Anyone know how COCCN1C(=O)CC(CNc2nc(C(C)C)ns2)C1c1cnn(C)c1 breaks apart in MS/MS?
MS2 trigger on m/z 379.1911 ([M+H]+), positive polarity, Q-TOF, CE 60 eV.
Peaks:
strong (>30%): 94.0660 95.0612 121.0767 133.0769 156.0597
medium (5-30%): 80.0503 92.0504 102.0382 106.0657 119.0607 149.0717 161.0715
Ion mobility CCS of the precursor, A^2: 188.0
